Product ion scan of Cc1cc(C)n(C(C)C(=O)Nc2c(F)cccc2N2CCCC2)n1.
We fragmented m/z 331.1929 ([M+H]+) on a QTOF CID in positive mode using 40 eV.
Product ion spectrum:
strong (>30%): 123.0923
medium (5-30%): 179.0987 207.1303
weak (<5%): 153.1029 165.0835 187.0671 188.0748 235.1246
